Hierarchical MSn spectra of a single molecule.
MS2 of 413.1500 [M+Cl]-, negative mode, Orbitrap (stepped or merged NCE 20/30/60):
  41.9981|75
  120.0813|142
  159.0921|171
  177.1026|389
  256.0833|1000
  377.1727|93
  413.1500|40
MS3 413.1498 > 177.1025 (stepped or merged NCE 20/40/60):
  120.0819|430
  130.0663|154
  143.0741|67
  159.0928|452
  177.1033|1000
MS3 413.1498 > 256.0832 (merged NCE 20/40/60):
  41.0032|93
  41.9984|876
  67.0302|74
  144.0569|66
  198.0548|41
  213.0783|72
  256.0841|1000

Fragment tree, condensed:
C20H22ClN6O2- -(C10H9ClN4O)-> C10H13N2O-
C20H22ClN6O2- -(C8H12ClN)-> C12H10N5O2-
- So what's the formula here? C20H22N6O2
- SMILES: Cc1cccc(C)c1NC(=O)CNC(=O)NCc1ccnc(-n2ccnc2)c1
